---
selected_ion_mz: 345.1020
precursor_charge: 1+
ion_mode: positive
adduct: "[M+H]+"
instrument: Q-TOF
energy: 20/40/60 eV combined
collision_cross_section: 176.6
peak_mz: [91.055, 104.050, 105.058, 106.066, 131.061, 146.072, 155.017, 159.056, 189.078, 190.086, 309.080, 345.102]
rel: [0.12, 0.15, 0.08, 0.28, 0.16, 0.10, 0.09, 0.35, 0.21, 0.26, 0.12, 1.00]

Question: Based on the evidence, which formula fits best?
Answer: C16H16N4O3S
Question: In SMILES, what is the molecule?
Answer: Cc1ccc(S(=O)(=O)Nc2cccc(-n3cn[nH]c3=O)c2C)cc1
